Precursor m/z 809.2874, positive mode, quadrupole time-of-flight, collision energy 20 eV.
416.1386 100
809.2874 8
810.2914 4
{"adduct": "[2M+Na]+", "neutral_mass": "393.1489", "formula": "C22H20FN3O3", "fragments": "416.1386 C22H20FN3NaO3+"}
